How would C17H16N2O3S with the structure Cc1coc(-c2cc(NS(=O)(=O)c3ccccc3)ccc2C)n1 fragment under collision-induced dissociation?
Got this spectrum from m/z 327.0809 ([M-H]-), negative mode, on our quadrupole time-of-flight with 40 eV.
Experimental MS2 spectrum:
strong (>30%): 271.0552
medium (5-30%): 327.0826 207.0933 187.0884 141.0022 263.1194 220.1013 219.0928
CCS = 180.7
